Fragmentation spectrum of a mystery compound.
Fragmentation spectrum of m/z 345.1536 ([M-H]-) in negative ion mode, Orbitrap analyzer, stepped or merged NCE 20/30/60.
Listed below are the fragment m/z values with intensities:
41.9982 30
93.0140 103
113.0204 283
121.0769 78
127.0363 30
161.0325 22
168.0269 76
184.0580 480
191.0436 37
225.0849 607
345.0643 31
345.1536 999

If [M-H]- is correct, the neutral compound is 345.1536 + 1.0073 = 346.1609 Da.
With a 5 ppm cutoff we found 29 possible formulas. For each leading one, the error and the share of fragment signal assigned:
C18H20F2N4O +1.0 ppm, 99%
C15H21F3N4O2 -2.3 ppm, 99%
C12H22N6O6 +2.3 ppm, 94%
C16H25F2N2O2P -3.7 ppm, 93%
Tie-break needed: C18H20F2N4O = C15H21F3N4O2 on fragment coverage. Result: C18H20F2N4O (+1.0 ppm, RDBE 10).
Key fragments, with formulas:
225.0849 C11H11F2N2O-, loss of C7H8N2
191.0436 C10H5F2N2-, loss of C8H14N2O
184.0580 C9H8F2NO-, loss of C9H11N3
168.0269 C8H4F2NO-, loss of C10H15N3
127.0363 C7H5F2-, loss of C11H14N4O
121.0769 C7H9N2-, loss of C11H10F2N2O
113.0204 C6H3F2-, loss of C12H16N4O
93.0140 C6H2F-, loss of C12H17FN4O
Here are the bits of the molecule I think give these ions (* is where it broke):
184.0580 *CC(=O)NCc1cc(F)cc(F)c1
168.0269 *C(=O)NCc1cc(F)cc(F)c1
127.0363 *Cc1cc(F)cc(F)c1
113.0204 *c1cc(F)cc(F)c1
Candidate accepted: O=C(CN1CCn2nc(C3CC3)cc2C1)NCc1cc(F)cc(F)c1, C18H20F2N4O.
